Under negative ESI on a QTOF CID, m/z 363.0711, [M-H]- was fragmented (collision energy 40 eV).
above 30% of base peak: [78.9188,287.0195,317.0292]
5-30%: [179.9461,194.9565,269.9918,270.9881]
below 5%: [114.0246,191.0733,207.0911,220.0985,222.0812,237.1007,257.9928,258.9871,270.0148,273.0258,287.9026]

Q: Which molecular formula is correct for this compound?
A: C17H21BrN2O2
Q: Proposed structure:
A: C1CC2(CCO1)C(Nc1ccc(Br)cc1C#N)CC2OCC
